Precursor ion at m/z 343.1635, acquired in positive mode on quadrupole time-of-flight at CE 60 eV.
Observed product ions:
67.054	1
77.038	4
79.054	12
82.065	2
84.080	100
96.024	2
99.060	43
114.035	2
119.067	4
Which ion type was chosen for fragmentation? [M+H]+
Which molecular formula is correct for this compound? C17H21F3N2O2
Tentative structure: O=C(C1CCCC(F)(F)C1)N1CCCC(Oc2ncccc2F)C1
